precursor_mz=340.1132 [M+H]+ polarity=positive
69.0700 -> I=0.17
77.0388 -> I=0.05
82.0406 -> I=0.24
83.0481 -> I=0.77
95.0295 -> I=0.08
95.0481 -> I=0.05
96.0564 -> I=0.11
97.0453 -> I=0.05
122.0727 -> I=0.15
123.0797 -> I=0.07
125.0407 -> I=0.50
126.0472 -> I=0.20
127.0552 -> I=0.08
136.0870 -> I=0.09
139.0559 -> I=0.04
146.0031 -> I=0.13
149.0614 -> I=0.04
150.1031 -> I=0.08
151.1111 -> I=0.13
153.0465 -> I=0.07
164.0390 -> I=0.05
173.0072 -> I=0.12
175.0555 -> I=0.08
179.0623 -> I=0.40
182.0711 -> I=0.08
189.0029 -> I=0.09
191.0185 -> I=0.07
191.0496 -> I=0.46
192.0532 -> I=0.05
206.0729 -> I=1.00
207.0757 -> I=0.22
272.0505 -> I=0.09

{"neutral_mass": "339.1053", "formula": "C15H18FN3O3S", "smiles": "COc1cc(S(=O)(=O)Nc2ccnn2C(C)C2CC2)ccc1F", "instrument": "Bruker timsTOF Pro 2", "collision_energy": "40 eV", "ccs": "177.2"}
